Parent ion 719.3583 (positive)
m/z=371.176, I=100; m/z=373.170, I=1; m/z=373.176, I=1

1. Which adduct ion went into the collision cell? [2M+Na]+
2. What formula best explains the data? C19H25FN2O3
3. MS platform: Bruker timsTOF Pro 2
4. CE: 20 eV
5. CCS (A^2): 257.6
